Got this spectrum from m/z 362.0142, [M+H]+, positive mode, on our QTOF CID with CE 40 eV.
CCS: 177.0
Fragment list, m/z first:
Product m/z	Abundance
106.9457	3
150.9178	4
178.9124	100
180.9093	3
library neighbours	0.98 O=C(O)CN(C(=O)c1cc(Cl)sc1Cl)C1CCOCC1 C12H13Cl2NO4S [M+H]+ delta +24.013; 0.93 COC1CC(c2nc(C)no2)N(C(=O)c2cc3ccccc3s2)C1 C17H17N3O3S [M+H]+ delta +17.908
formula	C13H13Cl2N3O3S
fragments	178.9124 C5HCl2OS+; 150.9178 C4HCl2S+
name	2-[(2R,4S)-1-(2,5-dichlorothiophene-3-carbonyl)-4-methoxypyrrolidin-2-yl]-5-methyl-1,3,4-oxadiazole
smiles	COC1CC(c2nnc(C)o2)N(C(=O)c2cc(Cl)sc2Cl)C1
